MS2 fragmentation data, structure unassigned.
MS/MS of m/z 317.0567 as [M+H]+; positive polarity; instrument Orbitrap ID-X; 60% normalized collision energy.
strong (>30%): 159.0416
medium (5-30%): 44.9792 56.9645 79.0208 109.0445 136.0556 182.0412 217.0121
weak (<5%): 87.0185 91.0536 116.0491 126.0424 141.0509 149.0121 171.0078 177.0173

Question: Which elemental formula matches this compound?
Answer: C13H11F3N2O2S
Question: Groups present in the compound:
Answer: thioether; benzene ring; pyrimidine; trifluoromethyl
Question: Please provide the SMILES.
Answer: O=c1cc(CSCc2cccc(C(F)(F)F)c2)[nH]c(=O)[nH]1
